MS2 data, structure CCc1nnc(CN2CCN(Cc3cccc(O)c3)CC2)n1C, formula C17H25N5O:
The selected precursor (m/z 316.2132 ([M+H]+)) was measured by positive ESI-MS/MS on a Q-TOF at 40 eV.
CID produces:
# dominant (over 30%)
205.134, 107.050, 98.084
# intermediate (5 to 30%)
162.092, 70.066, 97.077, 133.065, 148.076
# minor (up to 5%)
176.108, 121.065, 77.039, 174.092
